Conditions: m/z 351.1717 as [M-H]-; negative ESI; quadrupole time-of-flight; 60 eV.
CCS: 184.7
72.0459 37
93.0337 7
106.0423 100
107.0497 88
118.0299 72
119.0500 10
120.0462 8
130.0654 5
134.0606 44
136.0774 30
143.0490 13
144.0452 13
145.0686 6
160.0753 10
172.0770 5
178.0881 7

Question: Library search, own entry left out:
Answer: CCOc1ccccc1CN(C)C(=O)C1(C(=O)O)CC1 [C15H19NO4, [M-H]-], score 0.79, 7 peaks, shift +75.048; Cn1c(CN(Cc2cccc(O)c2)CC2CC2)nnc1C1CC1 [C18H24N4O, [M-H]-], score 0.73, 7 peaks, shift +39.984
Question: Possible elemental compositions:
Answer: C21H24N2O3 (+0.8 ppm), C20H29ClO3 (-4.4 ppm), C17H20N8O (+8.4 ppm); 47 CHNOPSFCl formulas within 10 ppm
Question: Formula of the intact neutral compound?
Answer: C21H24N2O3
Question: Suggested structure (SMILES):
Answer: CC(=O)N1CCc2ccccc2C1CC(=O)N(C)Cc1cccc(O)c1
